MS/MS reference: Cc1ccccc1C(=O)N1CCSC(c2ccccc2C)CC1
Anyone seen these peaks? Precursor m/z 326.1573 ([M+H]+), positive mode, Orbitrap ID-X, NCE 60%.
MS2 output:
+ <5%: 175.055
++ 5-30%: 109.064 / 116.062 [C9H8+] / 129.069 [C10H9+]
+++ >30%: 91.054 [C7H7+] / 119.049 [C8H7O+] / 131.085 [C10H11+]
